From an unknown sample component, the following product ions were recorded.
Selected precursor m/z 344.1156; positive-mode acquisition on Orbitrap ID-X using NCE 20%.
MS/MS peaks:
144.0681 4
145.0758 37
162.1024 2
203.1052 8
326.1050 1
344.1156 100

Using [M+H]+, the arithmetic 344.1156 - 1.0073 gives 343.1083 Da for M.
Mass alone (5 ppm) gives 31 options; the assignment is C18H18ClN3O2, error -1.3 ppm, RDBE 11.
Fragment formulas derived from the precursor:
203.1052 C11H13N3O+, loss of C7H6ClO
145.0758 C9H9N2+, loss of C9H10ClNO2
144.0681 C9H8N2+, loss of C9H11ClNO2
For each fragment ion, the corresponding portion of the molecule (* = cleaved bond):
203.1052 *CC(=O)NCCc1nc2ccccc2[nH]1
145.0758 *CCc1nc2ccccc2[nH]1
144.0681 *CCc1nc2ccccc2[nH]1
The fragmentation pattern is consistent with Cc1cc(Cl)ccc1OCC(=O)NCCc1nc2ccccc2[nH]1, formula C18H18ClN3O2.
